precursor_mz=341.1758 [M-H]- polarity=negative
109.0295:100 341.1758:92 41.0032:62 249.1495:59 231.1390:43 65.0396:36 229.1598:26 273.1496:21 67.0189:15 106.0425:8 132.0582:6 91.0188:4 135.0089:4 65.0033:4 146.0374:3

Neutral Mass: 342.1831
Formula: C21H26O4
Class: Organooxygen compounds
Np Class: Polyketides > Aromatic polyketides
Name: Malabaricone B
Smiles: O=C(CCCCCCCCc1ccc(O)cc1)c1c(O)cccc1O
Main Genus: Myristica
Instrument: Orbitrap ID-X, MSn scans merged into one pseudo-MS2
Collision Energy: merged NCE 20/40/45/60
